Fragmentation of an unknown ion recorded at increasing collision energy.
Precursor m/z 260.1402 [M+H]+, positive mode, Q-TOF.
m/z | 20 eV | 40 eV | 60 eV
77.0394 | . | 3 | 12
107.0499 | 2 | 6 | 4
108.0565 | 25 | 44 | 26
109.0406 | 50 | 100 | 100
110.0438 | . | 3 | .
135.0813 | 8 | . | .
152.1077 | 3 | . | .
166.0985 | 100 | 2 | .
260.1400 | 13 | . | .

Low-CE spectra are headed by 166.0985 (C8H12N3O+); high-CE spectra are headed by 109.0406 (C5H5N2O+).
Provide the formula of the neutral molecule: C14H17N3O2. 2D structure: c1ccccc1OCC(C)NC(=O)c1cc(C)n[nH]1. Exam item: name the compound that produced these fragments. 3-methyl-N-(1-phenoxypropan-2-yl)-1H-pyrazole-5-carboxamide.
